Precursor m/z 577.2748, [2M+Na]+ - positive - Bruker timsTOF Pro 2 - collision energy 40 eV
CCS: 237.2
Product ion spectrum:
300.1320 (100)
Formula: C14H19N3O3
